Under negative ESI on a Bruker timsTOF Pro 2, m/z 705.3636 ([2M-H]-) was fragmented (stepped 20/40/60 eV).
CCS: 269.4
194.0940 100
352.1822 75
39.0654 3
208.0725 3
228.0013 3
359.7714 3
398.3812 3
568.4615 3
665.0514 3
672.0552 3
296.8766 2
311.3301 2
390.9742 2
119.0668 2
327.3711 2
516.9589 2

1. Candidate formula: C19H23N5O2
2. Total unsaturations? 11
3. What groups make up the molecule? amide; benzene ring; imidazole; pyrazole
4. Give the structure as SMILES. CC1Cc2c(C(=O)NCCc3nc4ccccc4n3C)n[nH]c2C(C)O1
